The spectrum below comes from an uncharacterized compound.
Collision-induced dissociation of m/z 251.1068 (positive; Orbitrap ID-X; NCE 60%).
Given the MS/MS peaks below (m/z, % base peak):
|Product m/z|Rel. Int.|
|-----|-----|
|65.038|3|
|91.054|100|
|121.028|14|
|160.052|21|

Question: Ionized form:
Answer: [M+H]+
Question: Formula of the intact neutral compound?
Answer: C17H14O2
Question: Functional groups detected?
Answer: benzene ring
Question: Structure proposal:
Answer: O=c1cc(CCc2ccccc2)oc2ccccc12
Question: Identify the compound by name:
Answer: 2-(2-Phenylethyl)chromone
Question: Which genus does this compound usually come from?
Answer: Aquilaria
